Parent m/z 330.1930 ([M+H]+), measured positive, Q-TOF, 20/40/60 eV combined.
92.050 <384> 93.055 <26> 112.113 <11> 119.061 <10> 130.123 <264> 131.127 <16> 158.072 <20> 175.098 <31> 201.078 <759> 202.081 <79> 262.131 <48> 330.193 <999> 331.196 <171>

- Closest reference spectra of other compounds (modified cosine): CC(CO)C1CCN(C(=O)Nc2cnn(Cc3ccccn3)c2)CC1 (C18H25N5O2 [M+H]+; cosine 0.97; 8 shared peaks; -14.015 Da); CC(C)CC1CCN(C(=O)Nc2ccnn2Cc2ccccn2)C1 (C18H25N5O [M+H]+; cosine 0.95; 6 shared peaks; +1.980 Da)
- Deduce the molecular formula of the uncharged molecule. C17H23N5O2
- SMILES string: c1c(NC(=O)N2CCOC(C)(CC)C2)cnn1Cc1ccccn1
- Putative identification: 2-ethyl-2-methyl-N-{1-[(pyridin-2-yl)methyl]-1H-pyrazol-4-yl}morpholine-4-carboxamide
